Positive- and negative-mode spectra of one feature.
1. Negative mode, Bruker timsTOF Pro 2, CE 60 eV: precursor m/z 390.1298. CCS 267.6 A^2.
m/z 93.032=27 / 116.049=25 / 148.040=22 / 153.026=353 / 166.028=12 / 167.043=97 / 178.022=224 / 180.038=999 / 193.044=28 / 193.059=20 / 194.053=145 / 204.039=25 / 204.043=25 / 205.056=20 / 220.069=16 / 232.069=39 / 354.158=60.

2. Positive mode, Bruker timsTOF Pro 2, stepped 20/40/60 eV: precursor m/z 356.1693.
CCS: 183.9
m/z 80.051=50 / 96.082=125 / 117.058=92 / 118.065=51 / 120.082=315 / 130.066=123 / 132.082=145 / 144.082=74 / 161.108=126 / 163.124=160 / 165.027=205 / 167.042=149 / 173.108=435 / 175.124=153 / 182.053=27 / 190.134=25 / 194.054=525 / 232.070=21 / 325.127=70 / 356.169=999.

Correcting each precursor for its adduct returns 355.1604 from 390.1298 as [M+Cl]-; 355.1620 from 356.1693 as [M+H]+.
1. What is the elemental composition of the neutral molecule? C19H19F2N5
2. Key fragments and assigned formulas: from the [M+H]+ precursor, 194.054 C9H6F2N3+; 173.108 C11H13N2+; 165.027 C8H3F2N2+; 163.124 C10H15N2+; 120.082 C8H10N+
3. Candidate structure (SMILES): C1(c2cccnc2)C(CNc2ncnc3cc(F)c(F)cc23)CCN1C
